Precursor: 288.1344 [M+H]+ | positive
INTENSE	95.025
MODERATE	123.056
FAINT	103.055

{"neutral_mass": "287.1270", "formula": "C15H17N3O3", "smiles": "CCn1cc(C(=O)NCC(C(=O)O)c2ccccc2)cn1", "instrument": "Bruker timsTOF Pro 2", "collision_energy": "60 eV", "ccs": "166.2"}
